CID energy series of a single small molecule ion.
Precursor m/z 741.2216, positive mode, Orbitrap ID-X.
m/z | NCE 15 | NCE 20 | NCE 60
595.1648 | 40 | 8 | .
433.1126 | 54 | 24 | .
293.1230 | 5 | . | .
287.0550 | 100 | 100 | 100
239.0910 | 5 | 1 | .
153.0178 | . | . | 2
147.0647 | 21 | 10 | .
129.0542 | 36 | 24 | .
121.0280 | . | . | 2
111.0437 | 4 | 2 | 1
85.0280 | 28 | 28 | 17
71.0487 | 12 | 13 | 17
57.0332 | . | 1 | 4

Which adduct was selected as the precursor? [M+H]+. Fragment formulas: 595.1648 C27H31O15+, 433.1126 C21H21O10+, 287.0550 C15H11O6+, 147.0647 C6H11O4+, 129.0542 C6H9O3+, 85.0280 C4H5O2+, 71.0487 C4H7O+. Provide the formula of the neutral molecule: C33H40O19. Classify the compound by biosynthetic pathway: Shikimates and Phenylpropanoids / Flavonoids. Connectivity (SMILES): C1(O)C(CO)OC(OC2C(Oc3cc(O)c4c(=O)c(OC5OC(C)C(O)C(O)C5O)c(-c5ccc(O)cc5)oc4c3)OC(C)C(O)C2O)C(O)C1O. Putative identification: Grosvenorine. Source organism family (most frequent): Crassulaceae.
